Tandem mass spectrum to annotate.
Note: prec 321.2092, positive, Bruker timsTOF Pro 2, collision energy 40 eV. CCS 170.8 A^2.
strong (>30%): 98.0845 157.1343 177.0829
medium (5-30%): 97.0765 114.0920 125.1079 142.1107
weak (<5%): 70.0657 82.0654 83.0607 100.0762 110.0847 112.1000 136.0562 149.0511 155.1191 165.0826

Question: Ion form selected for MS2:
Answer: [M+H]+
Question: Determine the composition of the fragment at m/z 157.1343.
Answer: C8H17N2O+
Question: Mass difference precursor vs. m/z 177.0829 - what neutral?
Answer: C7H16N2O
Question: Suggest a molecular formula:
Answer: C17H25FN4O
Question: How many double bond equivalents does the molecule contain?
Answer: 7
Question: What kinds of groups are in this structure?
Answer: methoxy, tertiary amine, benzene ring, piperazine, imidazole, aryl fluoride
Question: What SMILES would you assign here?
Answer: CCn1c(CN2CCN(CCOC)CC2)nc2cc(F)ccc21
